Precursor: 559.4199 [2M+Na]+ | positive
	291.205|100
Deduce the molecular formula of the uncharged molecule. C15H28N2O2
What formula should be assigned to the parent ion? C30H56N4NaO4+
Instrument: Bruker timsTOF Pro 2
Energy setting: 40 eV
CCS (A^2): 250.1
